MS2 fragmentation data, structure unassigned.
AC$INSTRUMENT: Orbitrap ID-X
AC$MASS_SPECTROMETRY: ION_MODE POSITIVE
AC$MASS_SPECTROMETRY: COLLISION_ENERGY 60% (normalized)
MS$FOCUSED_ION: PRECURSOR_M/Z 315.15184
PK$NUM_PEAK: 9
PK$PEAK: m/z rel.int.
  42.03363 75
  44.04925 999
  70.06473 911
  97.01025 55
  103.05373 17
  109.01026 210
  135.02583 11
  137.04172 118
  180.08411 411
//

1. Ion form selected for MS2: [M+H]+
2. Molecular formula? C18H22N2OS
3. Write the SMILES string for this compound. Cc1ccccc1NC(=O)CN1CCC(c2cccs2)CC1
